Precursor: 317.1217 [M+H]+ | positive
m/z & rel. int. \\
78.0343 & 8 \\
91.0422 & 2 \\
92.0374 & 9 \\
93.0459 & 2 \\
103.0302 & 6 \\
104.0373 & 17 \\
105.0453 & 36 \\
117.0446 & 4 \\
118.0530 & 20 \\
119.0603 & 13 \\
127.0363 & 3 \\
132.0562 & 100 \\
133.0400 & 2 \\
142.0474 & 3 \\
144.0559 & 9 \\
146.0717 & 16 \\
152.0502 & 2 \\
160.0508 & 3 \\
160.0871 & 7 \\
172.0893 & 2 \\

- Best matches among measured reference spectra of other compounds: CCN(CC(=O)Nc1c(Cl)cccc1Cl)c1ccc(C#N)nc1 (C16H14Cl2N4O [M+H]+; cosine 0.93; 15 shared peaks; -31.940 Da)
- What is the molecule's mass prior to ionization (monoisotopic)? 316.1136
- Composition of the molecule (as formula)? C16H14F2N4O
- Give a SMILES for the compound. Fc1cccc(F)c1NC(=O)CN(CC)c1ccc(C#N)nc1
- Record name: 2-[(6-cyanopyridin-3-yl)(ethyl)amino]-N-(2,6-difluorophenyl)acetamide
- MS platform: Bruker timsTOF Pro 2
- Energy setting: 60 eV
- CCS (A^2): 174.3
